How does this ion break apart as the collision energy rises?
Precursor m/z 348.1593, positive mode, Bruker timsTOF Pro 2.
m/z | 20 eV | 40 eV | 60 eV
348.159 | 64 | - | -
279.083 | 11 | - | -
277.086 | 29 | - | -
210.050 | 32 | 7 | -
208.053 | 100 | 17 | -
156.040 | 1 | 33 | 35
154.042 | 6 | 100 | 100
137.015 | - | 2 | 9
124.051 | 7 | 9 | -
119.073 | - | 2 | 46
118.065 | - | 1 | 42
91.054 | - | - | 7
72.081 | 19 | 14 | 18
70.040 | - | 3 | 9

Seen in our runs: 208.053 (C11H11ClNO+) tops the low-energy scan, 154.042 (C8H9ClN+) tops the high-energy scan.
1. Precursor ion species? [M+H]+
2. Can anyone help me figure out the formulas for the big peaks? 277.086 C13H14ClN4O+; 208.053 C11H11ClNO+; 154.042 C8H9ClN+; 119.073 C8H9N+; 118.065 C8H8N+; 72.081 C4H10N+
3. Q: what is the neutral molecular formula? C17H22ClN5O
4. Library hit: N-[2-(2-chlorophenyl)-2-(pyrrolidin-1-yl)ethyl]-3-(1H-1,2,4-triazol-1-yl)propanamide
5. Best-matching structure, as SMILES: O=C(CCn1cncn1)NCC(c1ccccc1Cl)N1CCCC1
